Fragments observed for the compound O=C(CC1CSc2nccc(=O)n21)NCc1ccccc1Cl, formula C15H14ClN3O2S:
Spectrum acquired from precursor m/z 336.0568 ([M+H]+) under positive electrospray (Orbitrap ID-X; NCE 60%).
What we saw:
SMALL (0-5%): 67.0177 [C4H3O+]	68.0129 [C3H2NO+]	129.0116 [C4H5N2OS+]	195.0224 [C8H7N2O2S+]	208.0526 [C11H11ClNO+] | MEDIUM (5-30%): 167.0274 [C7H7N2OS+] | LARGE (30-100%): 108.0443	125.0151 [C7H6Cl+]
